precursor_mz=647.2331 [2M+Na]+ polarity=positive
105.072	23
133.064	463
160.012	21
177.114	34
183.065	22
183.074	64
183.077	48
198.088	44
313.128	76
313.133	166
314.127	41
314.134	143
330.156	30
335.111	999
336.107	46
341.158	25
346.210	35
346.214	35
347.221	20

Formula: C16H16N4O3
Fragments: 335.111 C16H16N4NaO3+, 198.088 C11H13NNaO+, 183.077 C11H12NaO+, 133.064 C9H9O+
Groups: amide, nitrile, benzene ring, pyrimidine
Smiles: Cc1ccc(C(=O)NCCn2cc(C#N)c(=O)[nH]c2=O)cc1C
Instrument: Bruker timsTOF Pro 2
Collision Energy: stepped 20/40/60 eV
Ccs: 249.3
